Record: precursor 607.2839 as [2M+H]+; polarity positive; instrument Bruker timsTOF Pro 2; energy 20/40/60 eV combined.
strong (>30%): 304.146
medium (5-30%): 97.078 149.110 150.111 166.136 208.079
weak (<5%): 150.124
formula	C16H18FN3O2
smiles	Cc1c(C2CCCN2C(=O)c2cc(F)ccc2O)cnn1C
